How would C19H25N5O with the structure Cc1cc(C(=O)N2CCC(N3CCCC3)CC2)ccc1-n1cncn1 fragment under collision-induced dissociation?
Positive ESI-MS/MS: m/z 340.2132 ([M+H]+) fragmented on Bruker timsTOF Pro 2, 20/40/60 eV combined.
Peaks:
s, above 30% of base peak: 186.0671	340.2138
m, 5-30%: 104.0498	131.0607	132.0447	159.0557	263.1859	269.1402
CCS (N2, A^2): 187.3
